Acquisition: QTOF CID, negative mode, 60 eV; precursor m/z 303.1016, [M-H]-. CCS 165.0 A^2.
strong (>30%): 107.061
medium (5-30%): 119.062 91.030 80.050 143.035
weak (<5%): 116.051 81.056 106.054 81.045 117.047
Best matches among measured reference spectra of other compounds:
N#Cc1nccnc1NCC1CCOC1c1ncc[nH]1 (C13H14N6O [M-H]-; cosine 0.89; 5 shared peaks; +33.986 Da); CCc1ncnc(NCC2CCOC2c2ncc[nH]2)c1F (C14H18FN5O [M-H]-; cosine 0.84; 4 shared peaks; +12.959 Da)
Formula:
C15H17ClN4O
Q: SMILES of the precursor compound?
CNc1ccc(Cl)c(C(=O)N2CCCC2c2ccn[nH]2)c1
